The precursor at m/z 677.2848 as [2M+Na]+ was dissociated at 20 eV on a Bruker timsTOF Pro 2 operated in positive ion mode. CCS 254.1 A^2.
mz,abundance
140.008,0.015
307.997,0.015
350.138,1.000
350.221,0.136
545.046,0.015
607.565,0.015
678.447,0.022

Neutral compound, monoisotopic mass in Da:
327.1471
Elemental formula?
C19H21NO4
Best-matching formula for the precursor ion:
C38H42N2NaO8+
RDBE:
10
Compound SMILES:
CC1CCN(C(=O)Cc2ccc(C(=O)O)cc2)C(c2ccco2)C1
